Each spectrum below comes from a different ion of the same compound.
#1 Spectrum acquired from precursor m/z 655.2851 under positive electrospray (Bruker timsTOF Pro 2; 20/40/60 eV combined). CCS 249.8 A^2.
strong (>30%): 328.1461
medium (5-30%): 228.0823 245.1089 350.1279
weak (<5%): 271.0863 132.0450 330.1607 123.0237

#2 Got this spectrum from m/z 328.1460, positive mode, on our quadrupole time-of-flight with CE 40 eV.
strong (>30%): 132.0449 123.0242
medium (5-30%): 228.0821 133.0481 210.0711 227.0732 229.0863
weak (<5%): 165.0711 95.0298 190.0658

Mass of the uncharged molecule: 327.1389 from 655.2851 as [2M+H]+, 327.1387 from 328.1460 as [M+H]+.
Chemical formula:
C18H18FN3O2
Note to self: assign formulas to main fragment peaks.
from the [M+H]+ precursor, 228.0821 C14H11FNO+; 210.0711 C14H9FN+; 132.0449 C8H6NO+; 123.0242 C7H4FO+
Write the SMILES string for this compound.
O=C(NCc1cccc(NC(=O)c2ccc(F)cc2)c1)NC1CC1
